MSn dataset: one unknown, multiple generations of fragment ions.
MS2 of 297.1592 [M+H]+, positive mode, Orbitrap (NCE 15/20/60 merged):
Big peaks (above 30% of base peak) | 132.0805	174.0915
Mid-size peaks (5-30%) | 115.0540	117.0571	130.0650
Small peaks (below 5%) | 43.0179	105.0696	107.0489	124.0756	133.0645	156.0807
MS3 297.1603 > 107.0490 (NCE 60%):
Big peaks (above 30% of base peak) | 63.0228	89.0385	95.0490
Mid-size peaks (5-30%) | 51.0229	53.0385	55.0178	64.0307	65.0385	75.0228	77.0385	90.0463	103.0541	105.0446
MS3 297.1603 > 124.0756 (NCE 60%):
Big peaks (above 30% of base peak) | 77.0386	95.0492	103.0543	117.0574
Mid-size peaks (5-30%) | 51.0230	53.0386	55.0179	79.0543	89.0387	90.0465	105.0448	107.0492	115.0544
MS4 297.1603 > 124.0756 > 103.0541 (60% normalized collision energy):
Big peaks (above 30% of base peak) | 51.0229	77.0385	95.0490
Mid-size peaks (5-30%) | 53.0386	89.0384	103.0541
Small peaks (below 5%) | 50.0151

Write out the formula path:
C18H21N2O2+ -(C11H14N2O)-> C7H7O+
C18H21N2O2+ -(C11H11NO)-> C7H10NO+
{"formula": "C18H20N2O2", "smiles": "CC(=O)N1CCC(NCc2cccc(O)c2)c2ccccc21"}
